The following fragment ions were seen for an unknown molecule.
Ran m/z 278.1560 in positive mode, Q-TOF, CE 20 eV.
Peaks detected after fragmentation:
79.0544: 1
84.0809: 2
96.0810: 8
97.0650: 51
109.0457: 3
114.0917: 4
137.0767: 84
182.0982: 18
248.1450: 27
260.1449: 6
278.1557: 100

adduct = [M+H-H2O]+
formula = C16H22FNO3
smiles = CC(C)(C(=O)NCC1(O)CCOCC1)c1cccc(F)c1
